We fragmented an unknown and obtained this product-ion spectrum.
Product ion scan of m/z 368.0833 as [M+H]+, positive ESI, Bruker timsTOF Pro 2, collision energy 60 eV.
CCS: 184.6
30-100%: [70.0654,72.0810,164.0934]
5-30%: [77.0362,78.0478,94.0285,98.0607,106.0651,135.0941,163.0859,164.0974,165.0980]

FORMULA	C16H18ClN3O3S
SMILES	Cc1ccc(NS(=O)(=O)c2c[nH]c(C(=O)N3CCCC3)c2)cc1Cl
